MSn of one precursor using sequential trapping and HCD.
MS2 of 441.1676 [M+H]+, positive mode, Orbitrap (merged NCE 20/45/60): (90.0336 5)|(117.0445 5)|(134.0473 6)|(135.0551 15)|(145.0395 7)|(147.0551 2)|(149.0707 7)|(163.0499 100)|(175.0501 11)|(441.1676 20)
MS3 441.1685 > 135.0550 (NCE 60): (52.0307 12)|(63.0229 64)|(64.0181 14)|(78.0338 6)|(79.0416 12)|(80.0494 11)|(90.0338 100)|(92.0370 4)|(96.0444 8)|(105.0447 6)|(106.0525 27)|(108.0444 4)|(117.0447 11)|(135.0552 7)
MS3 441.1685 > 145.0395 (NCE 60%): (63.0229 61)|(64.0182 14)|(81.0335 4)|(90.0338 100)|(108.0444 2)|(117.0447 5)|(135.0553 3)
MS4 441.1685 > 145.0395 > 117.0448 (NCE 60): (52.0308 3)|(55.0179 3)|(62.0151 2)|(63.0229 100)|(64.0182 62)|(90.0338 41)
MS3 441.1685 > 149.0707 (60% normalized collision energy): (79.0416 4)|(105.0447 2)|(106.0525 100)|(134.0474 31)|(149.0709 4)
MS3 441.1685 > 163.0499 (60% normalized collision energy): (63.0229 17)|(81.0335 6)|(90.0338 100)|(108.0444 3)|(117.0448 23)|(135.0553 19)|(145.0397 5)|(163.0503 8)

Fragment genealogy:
C24H21N6O3+ -(C17H14N4O2)-> C7H7N2O+
C24H21N6O3+ -(C16H16N4O2)-> C8H5N2O+ -(CO)-> C7H5N2+
C24H21N6O3+ -(C16H12N4O2)-> C8H9N2O+
C24H21N6O3+ -(C16H14N4O)-> C8H7N2O2+
Formula: C24H20N6O3
Smiles: O(C)c1ccn2c(C(=O)Nc3ccc(NC(=O)c4cc5ccccn5n4)cc3C)cnc2c1
